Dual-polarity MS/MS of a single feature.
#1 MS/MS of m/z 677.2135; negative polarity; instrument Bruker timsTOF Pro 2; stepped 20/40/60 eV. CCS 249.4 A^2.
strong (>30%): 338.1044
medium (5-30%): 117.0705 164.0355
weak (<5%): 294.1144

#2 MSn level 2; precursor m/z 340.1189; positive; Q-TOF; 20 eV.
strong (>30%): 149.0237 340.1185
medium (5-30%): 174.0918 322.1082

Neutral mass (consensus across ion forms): 339.1104 from 677.2135 as [2M-H]-, 339.1116 from 340.1189 as [M+H]+
FORMULA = C19H17NO5
FRAGMENTS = from the [M+H]+ precursor, 322.1082 C19H16NO4+; 174.0918 C11H12NO+; 149.0237 C8H5O3+
SMILES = O=C(O)C1CN(C(=O)c2cccc3c2OCO3)CC1c1ccccc1
